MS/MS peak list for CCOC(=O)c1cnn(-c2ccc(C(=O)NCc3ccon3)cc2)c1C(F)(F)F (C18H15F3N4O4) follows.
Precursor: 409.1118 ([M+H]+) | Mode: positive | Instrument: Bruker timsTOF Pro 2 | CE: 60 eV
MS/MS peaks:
152.031 22
159.036 32
167.040 28
170.024 24
179.042 20
187.033 25
191.042 27 C10H5F2N2+
209.032 24 C10H4F3N2+
235.032 26 C11H5F2N2O2+
237.027 23 C11H4F3N2O+
255.038 62 C11H6F3N2O2+
283.033 100 C12H6F3N2O3+
